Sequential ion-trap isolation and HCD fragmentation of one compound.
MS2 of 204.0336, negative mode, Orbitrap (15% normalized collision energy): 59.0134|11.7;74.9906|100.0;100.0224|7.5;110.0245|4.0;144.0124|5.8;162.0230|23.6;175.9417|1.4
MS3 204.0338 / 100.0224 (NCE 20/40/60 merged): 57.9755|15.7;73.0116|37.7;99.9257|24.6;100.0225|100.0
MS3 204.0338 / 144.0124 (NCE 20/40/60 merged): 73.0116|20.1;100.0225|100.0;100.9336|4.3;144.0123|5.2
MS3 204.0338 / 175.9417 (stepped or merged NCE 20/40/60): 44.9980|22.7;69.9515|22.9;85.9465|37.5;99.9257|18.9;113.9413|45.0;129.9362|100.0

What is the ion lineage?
C7H10NO4S-, minus C3H4O4 gives C4H6NS-
C7H10NO4S-, minus C2H4O2 gives C5H6NO2S-
- Ionization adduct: [M-H]-
- Which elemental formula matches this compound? C7H11NO4S
- To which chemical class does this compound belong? Organic acids and derivatives > Carboxylic acids and derivatives > Amino acids, peptides, and analogues
- Output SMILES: CC(=O)NC(CSC(C)=O)C(=O)O
- Compound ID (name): Dacisteine
